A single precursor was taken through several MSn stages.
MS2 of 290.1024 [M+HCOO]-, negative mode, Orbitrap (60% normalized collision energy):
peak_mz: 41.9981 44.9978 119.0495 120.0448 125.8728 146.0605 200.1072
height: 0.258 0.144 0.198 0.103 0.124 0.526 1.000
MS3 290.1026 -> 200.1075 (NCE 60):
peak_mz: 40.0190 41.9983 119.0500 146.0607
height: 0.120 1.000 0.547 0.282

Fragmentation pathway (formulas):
C15H16NO5- -(C2H2O4)-> C13H14NO-
Molecular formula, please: C14H15NO3
Structure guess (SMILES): O=C(O)c1cccc(C(=O)NC2CC=CCC2)c1
Can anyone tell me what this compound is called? 3-[(cyclohex-3-en-1-yl)carbamoyl]benzoic acid
